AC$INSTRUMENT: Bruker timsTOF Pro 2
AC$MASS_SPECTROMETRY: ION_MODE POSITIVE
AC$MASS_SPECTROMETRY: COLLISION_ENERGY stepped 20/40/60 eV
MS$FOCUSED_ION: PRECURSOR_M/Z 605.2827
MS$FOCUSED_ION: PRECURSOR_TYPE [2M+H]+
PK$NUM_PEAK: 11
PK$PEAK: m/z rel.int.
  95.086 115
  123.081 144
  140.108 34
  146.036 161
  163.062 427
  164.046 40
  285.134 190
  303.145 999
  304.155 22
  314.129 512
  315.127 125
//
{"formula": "C15H18N4O3", "smiles": "CC1(NC(=O)c2ccc3[nH]nnc3c2)CCCCC1C(=O)O"}
